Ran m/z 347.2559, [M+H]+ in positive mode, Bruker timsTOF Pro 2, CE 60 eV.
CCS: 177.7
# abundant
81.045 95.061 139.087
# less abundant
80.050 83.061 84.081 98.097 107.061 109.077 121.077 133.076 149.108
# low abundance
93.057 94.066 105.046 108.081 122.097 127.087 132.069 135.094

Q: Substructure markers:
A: 84.081 = tetrahydropyridinium (piperidine type)
Q: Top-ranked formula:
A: C18H30N6O
Q: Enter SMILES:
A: C(COC)n1cc(CNCC2CCCN(C)C2c2ccnn2C)cn1
